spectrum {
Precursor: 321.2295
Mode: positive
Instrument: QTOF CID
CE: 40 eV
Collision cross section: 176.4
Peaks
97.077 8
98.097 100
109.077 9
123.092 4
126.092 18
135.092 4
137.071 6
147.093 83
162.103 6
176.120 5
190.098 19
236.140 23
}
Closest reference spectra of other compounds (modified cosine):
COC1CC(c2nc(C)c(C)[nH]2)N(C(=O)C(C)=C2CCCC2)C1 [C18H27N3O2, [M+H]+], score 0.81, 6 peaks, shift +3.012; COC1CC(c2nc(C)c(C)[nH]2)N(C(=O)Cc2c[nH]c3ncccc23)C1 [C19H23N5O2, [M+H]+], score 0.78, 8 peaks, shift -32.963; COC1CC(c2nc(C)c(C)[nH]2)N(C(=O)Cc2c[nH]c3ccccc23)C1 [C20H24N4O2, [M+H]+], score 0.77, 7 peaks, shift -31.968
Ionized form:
[M+H]+
Calc. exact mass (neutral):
320.2212
Chemical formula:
C17H28N4O2
Annotate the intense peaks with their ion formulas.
236.140 C12H18N3O2+, 190.098 C10H12N3O+, 147.093 C9H11N2+, 126.092 C7H12NO+, 98.097 C6H12N+
Ring/double-bond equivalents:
6
Structure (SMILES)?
CCN(CC(=O)N1CC(OC)CC1c1nc(C)c(C)[nH]1)C1CC1
